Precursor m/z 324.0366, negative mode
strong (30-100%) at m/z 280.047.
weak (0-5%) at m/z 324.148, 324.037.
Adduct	[M-H]-
Candidate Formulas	C9H13ClF5N3S (0.0 ppm), C14H15NO4S2 (-1.1 ppm), C13H10F2N3O3P (+3.4 ppm); 39 CHNOPSFCl formulas within 5 ppm
Formula	C14H15NO4S2
Precursor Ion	C14H14NO4S2-
Neutral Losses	CO2 (carbon dioxide) to 280.047
Smiles	O=C(NCc1c(C(=O)O)sc2ccsc12)C1CCCCO1
Instrument	Orbitrap ID-X
Collision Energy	NCE 15
